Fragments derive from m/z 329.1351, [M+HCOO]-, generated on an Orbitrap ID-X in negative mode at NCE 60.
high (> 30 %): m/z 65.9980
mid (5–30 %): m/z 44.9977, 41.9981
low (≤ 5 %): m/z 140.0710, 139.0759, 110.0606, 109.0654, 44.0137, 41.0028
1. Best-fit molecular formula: C13H20N2O5
2. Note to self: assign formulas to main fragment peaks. 110.0606 C6H8NO-; 65.9980 C3NO-; 41.9981 CNO-
3. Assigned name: N-[3-hydroxy-1-(oxan-4-yl)propyl]-3-methoxy-1,2-oxazole-5-carboxamide
4. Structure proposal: COc1cc(C(=O)NC(CCO)C2CCOCC2)on1
